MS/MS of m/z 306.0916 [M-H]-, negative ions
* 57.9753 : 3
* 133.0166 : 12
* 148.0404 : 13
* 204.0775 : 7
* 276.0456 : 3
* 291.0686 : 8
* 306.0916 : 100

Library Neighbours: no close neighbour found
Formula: C14H17N3O3S
Fragments: 291.0686 C13H13N3O3S-, 204.0775 C10H10N3O2-, 148.0404 C8H6NO2-
Neutral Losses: CH3 (a methyl radical) to 291.0686
Smiles: COc1ccc(C=NNC2=NC(=O)C(C)(C)S2)cc1OC
Instrument: Orbitrap ID-X
Collision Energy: stepped or merged NCE 20/45/60
